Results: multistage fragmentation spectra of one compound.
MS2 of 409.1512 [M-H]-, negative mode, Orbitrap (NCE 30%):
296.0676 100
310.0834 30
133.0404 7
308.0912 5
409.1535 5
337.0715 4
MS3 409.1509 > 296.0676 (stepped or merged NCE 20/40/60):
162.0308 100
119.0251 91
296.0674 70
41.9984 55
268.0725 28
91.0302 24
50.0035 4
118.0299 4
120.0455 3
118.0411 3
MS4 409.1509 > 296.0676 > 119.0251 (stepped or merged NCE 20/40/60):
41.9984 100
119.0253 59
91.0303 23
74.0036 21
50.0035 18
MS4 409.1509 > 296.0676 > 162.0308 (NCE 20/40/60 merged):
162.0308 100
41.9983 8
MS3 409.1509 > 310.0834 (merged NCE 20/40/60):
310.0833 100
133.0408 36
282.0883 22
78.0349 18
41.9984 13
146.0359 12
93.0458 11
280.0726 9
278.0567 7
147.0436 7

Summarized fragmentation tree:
C21H21N4O5- -(C6H11NO)-> C15H10N3O4- -(C8H6O2)-> C7H4N3O2-
C21H21N4O5- -(C5H9NO)-> C16H12N3O4-
Top-ranked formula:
C21H22N4O5
Structure, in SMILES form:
CC(C)(C)NC(=O)Cn1c(=O)n(Cc2ccc3c(c2)OCO3)c(=O)c2ncccc21
